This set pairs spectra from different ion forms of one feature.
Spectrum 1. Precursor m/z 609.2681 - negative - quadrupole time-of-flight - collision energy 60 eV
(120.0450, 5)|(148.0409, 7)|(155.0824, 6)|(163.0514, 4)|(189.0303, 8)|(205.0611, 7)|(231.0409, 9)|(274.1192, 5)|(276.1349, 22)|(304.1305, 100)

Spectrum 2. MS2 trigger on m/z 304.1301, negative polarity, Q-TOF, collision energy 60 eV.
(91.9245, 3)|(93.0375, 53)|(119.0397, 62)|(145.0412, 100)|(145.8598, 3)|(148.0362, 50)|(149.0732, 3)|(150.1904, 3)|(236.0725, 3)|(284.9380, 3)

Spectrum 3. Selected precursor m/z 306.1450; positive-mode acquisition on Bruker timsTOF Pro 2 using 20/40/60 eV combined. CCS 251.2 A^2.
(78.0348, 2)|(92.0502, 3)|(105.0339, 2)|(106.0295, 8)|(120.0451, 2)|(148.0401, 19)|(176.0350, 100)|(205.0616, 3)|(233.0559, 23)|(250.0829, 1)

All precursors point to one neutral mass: 305.1377 from 609.2681 as [2M-H]-; 305.1374 from 304.1301 as [M-H]-; 305.1377 from 306.1450 as [M+H]+.
1. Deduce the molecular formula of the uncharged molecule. C15H19N3O4
2. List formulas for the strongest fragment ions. from the [M-H]- precursor, 145.0412 C8H5N2O-, 119.0397 C7H5NO-
3. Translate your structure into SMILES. CC(C)(C)NC(=O)CNC(=O)c1ccc2c(c1)NC(=O)CO2
